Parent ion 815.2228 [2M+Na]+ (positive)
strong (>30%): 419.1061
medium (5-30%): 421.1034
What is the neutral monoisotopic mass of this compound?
396.1165
What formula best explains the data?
C18H19ClF2N4O2
IHD?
10
Instrument:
Bruker timsTOF Pro 2
Collision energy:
60 eV
CCS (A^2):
269.5
